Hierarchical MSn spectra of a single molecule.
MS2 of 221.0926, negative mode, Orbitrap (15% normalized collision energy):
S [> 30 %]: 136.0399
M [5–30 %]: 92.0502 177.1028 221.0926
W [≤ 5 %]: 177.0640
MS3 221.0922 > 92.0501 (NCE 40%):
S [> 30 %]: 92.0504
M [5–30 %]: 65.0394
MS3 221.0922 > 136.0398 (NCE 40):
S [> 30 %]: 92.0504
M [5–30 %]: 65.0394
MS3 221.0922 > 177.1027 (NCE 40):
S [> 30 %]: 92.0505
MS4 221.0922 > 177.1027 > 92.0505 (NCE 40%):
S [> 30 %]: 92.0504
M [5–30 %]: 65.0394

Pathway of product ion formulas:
C11H13N2O3- -(C5H7NO3)-> C6H6N-
C11H13N2O3- -(C4H7NO)-> C7H6NO2-
C11H13N2O3- -(CO2)-> C10H13N2O- -(C4H7NO)-> C6H6N-
In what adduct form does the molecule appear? [M-H]-
Which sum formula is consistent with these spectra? C11H14N2O3
Annotated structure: CC(C)NC(=O)Nc1cccc(C(=O)O)c1
